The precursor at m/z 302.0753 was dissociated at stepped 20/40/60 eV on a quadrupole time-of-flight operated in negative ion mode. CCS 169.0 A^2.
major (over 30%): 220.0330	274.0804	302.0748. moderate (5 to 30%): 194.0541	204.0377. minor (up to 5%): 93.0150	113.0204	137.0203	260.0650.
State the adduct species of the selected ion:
[M-H]-
Anyone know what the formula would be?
C15H11F2N3O2
Predicted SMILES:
Cc1occc1C(=O)Nc1cc(-c2c(F)cccc2F)[nH]n1
